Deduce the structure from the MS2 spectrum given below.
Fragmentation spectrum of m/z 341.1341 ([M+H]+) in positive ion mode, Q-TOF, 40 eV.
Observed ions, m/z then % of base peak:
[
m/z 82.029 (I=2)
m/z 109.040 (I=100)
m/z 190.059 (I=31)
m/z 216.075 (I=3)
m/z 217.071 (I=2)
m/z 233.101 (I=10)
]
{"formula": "C14H15F3N6O", "smiles": "Cc1[nH]ncc1C(=O)N1CCN(c2nccc(C(F)(F)F)n2)CC1"}
